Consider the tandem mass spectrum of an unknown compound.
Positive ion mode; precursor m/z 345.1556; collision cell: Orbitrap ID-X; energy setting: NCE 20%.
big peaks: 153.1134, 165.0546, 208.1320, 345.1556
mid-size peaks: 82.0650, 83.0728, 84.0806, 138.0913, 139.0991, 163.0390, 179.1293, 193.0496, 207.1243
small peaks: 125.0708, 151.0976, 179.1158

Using [M+H]+, the arithmetic 345.1556 - 1.0073 gives 344.1483 Da for M.
Neutral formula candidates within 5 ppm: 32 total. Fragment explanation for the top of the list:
C17H20N4O4 -0.4 ppm, 100%
C10H20N10O2S -2.4 ppm, 100%
C14H21FN4O5 -3.7 ppm, 100%
Parsimony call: C17H20N4O4 (-0.4 ppm, RDBE 10) beats C10H20N10O2S, which covers the fragments equally but needs more heteroatom kinds.
Annotated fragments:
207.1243 C10H15N4O+, loss of C7H6O3
193.0496 C10H9O4+, loss of C7H12N4
179.1293 C9H15N4+, loss of C8H6O4
165.0546 C9H9O3+, loss of C8H12N4O
153.1134 C7H13N4+, loss of C10H8O4
139.0991 C8H13NO+, loss of C9H8N3O3
84.0806 C5H10N+, loss of C12H11N3O4; tetrahydropyridinium (piperidine type)
83.0728 C5H9N+, loss of C12H12N3O4
82.0650 C5H8N+, loss of C12H13N3O4
Conclusion: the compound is CC(Oc1ccc2c(c1)OCO2)C(=O)N1CCC(n2nccn2)CC1, formula C17H20N4O4.
